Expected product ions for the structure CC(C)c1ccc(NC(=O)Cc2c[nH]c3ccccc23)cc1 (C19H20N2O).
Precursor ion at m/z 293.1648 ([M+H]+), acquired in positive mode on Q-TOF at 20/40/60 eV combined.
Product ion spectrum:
mz <- c(130.0656, 136.1127, 103.0544, 293.1653, 77.0385, 117.0585, 132.0797, 94.0653)
intensity <- c(100, 12, 8, 7, 5, 3, 3, 2)
annotation <- c("C9H8N+", "C9H14N+", "C8H7+", "C19H21N2O+", "C6H5+", "C8H7N+", "C9H10N+", "C6H8N+")
